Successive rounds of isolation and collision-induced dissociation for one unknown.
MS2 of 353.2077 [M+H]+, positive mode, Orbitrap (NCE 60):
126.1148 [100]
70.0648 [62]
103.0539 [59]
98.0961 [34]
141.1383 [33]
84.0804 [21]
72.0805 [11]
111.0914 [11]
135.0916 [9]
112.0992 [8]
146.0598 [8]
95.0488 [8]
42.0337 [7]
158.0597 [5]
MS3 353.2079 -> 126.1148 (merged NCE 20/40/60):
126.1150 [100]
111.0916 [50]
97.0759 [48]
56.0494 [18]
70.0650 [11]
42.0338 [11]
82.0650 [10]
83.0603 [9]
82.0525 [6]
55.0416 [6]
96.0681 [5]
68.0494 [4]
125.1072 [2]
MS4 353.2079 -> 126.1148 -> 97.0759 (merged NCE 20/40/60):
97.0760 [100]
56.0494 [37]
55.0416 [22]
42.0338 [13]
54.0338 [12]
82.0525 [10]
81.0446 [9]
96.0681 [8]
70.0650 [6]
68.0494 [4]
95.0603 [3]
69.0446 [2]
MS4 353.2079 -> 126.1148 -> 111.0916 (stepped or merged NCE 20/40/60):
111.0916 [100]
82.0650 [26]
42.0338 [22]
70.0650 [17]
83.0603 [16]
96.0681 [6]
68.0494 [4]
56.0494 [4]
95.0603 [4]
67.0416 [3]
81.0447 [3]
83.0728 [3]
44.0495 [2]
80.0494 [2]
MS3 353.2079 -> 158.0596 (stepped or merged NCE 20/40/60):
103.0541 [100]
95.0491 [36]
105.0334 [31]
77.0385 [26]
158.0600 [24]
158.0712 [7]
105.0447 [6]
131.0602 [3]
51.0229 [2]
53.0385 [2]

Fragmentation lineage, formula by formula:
C19H25N6O+ -(C12H11N4O)-> C7H14N2+ -(C2H5)-> C5H9N2+
C19H25N6O+ -(C12H11N4O)-> C7H14N2+ -(CH3)-> C6H11N2+
FORMULA	C19H24N6O
SMILES	CCN1CCN(Cc2nc3c(cnn3-c3ccccc3)c(=O)[nH]2)CC1C
